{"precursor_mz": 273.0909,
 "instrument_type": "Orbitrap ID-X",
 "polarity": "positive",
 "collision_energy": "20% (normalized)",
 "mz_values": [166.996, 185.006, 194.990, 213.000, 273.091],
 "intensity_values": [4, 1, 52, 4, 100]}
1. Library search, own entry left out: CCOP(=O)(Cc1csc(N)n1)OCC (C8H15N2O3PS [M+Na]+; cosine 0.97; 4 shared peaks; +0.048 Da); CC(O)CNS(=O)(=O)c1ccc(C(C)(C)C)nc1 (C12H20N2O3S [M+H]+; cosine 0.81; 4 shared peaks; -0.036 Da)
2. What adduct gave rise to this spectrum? [M+H]+
3. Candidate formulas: C19H12O2 (-0.4 ppm), C9H18F2N2OS2 (+2.8 ppm), C9H21O5PS (-4.1 ppm), C9H18FO6P (+4.1 ppm), C14H12F4O (+4.4 ppm); 21 CHNOPSFCl formulas within 5 ppm
4. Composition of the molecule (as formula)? C19H12O2
5. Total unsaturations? 14
